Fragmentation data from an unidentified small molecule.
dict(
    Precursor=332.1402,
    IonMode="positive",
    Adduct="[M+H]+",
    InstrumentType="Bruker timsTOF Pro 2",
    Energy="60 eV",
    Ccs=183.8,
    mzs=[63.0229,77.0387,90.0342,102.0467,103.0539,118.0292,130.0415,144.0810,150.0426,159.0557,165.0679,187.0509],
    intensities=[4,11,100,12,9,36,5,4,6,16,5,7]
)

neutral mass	331.1321
precursor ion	C20H18N3O2+
fragments	159.0557 C9H7N2O+, 118.0292 C7H4NO+, 90.0342 C6H4N+
diagnostic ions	77.0387 = phenyl
formula	C20H17N3O2
rdbe	14
groups	amide, benzene ring
name	1'-[3-(5-methyl-1,3,4-oxadiazol-2-yl)benzoyl]-1',2'-dihydrospiro[cyclopropane-1,3'-indole]
smiles	Cc1nnc(-c2cccc(C(=O)N3CC4(CC4)c4ccccc43)c2)o1
